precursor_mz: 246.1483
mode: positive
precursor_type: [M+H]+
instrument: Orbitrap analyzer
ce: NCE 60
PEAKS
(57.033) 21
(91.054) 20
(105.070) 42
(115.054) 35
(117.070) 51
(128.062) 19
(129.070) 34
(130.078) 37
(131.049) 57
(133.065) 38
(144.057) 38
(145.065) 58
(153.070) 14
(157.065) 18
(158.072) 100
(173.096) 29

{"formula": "C15H19NO2", "class": "Organoheterocyclic compounds / Coumarans", "smiles": "CCC(=O)NCC1CC1c1cccc2c1CCO2", "name": "Tasimelteon"}
